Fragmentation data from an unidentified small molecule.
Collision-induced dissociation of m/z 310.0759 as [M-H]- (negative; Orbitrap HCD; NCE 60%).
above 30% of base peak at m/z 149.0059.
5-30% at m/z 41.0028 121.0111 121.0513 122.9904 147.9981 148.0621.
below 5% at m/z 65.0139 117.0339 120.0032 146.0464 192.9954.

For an [M-H]- ion, the uncharged species has mass 310.0759 + 1.0073 = 311.0832 Da.
The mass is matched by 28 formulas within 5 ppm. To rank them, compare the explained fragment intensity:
C15H13N5OS -2.9 ppm, 99%
C8H18N5O4PS +4.7 ppm, 98%
C7H15ClFN9S -3.8 ppm, 89%
C9H12F3N5O4 -3.1 ppm, 84%
Equal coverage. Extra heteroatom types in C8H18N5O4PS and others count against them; C15H13N5OS stands (-2.9 ppm, RDBE 12).
Interpreting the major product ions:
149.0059 C8H5OS-, loss of C7H7N5
148.0621 C6H6N5-, loss of C9H6OS
146.0464 C6H4N5-, loss of C9H8OS
121.0513 C5H5N4-, loss of C10H7NOS
121.0111 C7H5S-, loss of C8H7N5O
Parts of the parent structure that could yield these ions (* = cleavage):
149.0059 *c1cc(-c2ccoc2)cs1
148.0621 *Nc1ncnc2c1cnn2C
146.0464 *Nc1ncnc2c1cnn2C
121.0513 *c1ncnc2c1cnn2*
Answer: C15H13N5OS, Cn1ncc2c(NCc3cc(-c4ccoc4)cs3)ncnc21
